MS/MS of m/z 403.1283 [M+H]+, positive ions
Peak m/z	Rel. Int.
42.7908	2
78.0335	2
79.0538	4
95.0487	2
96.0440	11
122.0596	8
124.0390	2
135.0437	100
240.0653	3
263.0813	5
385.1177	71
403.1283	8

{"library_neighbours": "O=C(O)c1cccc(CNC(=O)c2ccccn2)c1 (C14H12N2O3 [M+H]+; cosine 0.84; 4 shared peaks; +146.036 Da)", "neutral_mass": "402.1216", "candidate_formulas": "C10H20ClF5N6O3 (+1.2 ppm), C23H18N2O5 (-1.4 ppm), C14H20FN6O5P (-1.6 ppm), C20H19FN2O6 (-4.2 ppm), C15H25ClF2N2O4S (+4.6 ppm); 89 CHNOPSFCl formulas within 5 ppm", "formula": "C23H18N2O5", "neutral_losses": "H2O (water) to 385.1177", "rdbe": "16", "smiles": "O=C(CC1(O)C(=O)N(Cc2ccc3c(c2)OCO3)c2ccccc21)c1ccccn1", "name": "1-(1,3-benzodioxol-5-ylmethyl)-3-hydroxy-3-[2-oxo-2-(2-pyridinyl)ethyl]-1,3-dihydro-2H-indol-2-one", "instrument": "Orbitrap ID-X", "collision_energy": "stepped or merged NCE 15/20/60"}
